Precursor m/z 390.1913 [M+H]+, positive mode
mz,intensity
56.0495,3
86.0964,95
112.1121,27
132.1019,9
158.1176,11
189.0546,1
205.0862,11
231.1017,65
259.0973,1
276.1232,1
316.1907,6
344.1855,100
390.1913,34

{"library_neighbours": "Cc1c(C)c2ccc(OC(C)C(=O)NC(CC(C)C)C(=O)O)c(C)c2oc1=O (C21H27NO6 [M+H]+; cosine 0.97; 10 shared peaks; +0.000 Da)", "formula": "C21H27NO6", "diagnostic_ions": "86.0964 = leucine/isoleucine immonium", "class": "Organic acids and derivatives / Carboxylic acids and derivatives", "groups": "carboxylic acid, amide, benzene ring", "smiles": "CCCc1cc(=O)oc2cc(OC(C)C(=O)NC(CC(C)C)C(=O)O)ccc12", "instrument": "Orbitrap ID-X", "collision_energy": "NCE 20"}
